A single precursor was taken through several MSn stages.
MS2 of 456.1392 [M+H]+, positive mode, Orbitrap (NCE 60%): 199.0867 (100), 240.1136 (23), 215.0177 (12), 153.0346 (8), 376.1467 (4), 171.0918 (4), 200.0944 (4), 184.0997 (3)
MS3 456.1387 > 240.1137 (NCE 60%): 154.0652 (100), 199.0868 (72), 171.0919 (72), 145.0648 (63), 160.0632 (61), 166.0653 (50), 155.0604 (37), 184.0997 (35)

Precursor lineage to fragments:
C23H23FN3O4S+ -(C9H9FO3S)-> C14H14N3O+
Formula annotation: C23H22FN3O4S
Class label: Organoheterocyclic compounds > Benzoxazepines
SMILES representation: Cc1c(C(=O)N2CCOc3ccc(-c4ccc(N)nc4)cc3C2)ccc(S(C)(=O)=O)c1F
